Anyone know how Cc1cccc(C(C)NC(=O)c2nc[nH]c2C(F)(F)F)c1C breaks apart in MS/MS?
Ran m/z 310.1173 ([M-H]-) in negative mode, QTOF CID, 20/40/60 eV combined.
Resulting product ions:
113.016 6 | 135.017 12 | 138.011 19 | 139.031 5 | 222.104 6 | 234.068 6 | 235.075 27 | 250.099 27 | 270.106 14 | 290.112 34 | 310.118 100
Collision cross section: 173.7
